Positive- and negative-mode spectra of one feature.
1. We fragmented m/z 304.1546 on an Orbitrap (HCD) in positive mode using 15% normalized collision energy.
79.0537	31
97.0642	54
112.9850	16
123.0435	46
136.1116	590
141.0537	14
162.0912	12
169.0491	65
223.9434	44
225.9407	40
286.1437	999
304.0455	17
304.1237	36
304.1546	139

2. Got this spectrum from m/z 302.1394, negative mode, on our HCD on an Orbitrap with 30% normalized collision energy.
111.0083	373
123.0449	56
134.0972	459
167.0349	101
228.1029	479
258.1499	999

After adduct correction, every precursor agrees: 303.1473 from 304.1546 as [M+H]+, 303.1467 from 302.1394 as [M-H]-.
Formula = C17H21NO4
Fragments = from the [M+H]+ precursor, 286.1437 C17H20NO3+; 169.0491 C8H9O4+; 136.1116 C9H14N+; 123.0435 C7H7O2+; 97.0642 C6H9O+
Smiles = CCc1cccc(C)c1NC(=O)C1C2CCC(O2)C1C(=O)O
